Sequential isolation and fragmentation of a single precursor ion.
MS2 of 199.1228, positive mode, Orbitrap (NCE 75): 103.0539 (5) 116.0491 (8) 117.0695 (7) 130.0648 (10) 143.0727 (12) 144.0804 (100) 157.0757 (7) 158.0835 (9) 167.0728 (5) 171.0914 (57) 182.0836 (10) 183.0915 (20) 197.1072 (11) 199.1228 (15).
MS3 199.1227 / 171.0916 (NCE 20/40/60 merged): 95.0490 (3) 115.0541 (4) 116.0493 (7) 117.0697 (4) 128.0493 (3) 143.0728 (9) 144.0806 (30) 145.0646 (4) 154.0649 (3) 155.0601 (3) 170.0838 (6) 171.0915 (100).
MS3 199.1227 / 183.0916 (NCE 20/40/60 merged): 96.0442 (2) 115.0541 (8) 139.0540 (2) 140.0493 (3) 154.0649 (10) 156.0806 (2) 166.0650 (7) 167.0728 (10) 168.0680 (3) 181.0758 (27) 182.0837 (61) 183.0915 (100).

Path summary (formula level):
C13H15N2+, minus C2H4 gives C11H11N2+
C13H15N2+, minus CH4 gives C12H11N2+
What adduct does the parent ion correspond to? [M+H]+. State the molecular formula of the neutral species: C13H14N2. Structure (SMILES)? Nc1c2c(nc3ccccc13)CCCC2. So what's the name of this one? Tacrine.
